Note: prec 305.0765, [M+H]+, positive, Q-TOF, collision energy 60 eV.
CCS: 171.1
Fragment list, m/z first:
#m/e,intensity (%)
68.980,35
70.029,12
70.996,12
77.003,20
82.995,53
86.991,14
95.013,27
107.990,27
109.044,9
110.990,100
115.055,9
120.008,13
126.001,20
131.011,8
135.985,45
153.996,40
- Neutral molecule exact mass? 304.0682
- Precursor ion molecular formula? C15H14FN2O2S+
- Annotated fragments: 135.985 C6H2NOS+, 110.990 C5H3OS+, 82.995 C4H3S+
- Ion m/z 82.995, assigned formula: C4H3S+
- Neutral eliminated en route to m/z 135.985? C9H12FNO
- Characteristic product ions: 109.044 = fluorobenzyl
- So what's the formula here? C15H13FN2O2S
- Anyone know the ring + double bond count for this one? 10
- Which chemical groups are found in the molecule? amide; benzene ring; thiophene; aryl fluoride
- What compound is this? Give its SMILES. O=C(NC1(c2cccc(F)c2)CC1)c1cc(C(N)=O)cs1
- Name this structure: N2-[1-(3-fluorophenyl)cyclopropyl]thiophene-2,4-dicarboxamide
